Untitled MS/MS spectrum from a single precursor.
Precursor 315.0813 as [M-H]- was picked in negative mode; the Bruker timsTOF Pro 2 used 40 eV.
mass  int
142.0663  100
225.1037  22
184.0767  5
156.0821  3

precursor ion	C16H15N2O3S-
fragments	225.1037 C14H13N2O-; 142.0663 C10H8N-
formula	C16H16N2O3S
groups	carboxylic acid, amide, thioether, benzene ring, pyridine
name	3-(2-methylquinoline-4-amido)thiolane-3-carboxylic acid
smiles	Cc1cc(C(=O)NC2(C(=O)O)CCSC2)c2ccccc2n1
